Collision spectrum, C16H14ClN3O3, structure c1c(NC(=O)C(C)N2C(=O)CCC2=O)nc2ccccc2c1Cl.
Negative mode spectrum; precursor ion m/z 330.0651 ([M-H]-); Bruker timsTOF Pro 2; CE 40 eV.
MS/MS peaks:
177.022 : 100%
98.025 : 89%
141.046 : 21%
248.059 : 3%
231.032 : 3%
